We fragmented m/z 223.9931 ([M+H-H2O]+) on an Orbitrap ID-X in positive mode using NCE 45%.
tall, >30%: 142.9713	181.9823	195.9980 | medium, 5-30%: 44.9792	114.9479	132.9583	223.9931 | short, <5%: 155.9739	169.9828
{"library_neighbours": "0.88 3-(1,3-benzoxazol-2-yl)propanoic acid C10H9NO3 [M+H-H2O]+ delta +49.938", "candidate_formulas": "C10H8ClNO2S (-0.2 ppm), C5H5F2N3O4S (-2.1 ppm), C8H4FN3O3S (+2.7 ppm), C7H3N3O7 (-3.0 ppm), C6H6F3N3S2 (+3.6 ppm); 11 CHNOPSFCl formulas within 5 ppm", "formula": "C10H8ClNO2S", "smiles": "c12cc(Cl)ccc1sc(CCC(=O)O)n2", "name": "3-(5-chloro-1,3-benzothiazol-2-yl)propanoic acid"}
